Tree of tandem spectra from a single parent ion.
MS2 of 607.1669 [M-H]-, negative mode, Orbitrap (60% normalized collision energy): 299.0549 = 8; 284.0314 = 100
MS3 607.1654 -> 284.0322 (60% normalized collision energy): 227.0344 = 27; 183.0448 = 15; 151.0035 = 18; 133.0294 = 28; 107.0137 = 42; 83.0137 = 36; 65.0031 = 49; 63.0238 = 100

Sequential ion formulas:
C28H31O15- -(C13H23O9)-> C15H8O6-
What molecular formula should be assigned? C28H32O15. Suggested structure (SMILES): COc1ccc(-c2cc(=O)c3c(O)cc(OC4OC(COC5OC(C)C(O)C(O)C5O)C(O)C(O)C4O)cc3o2)cc1O. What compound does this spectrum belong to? diosmin.
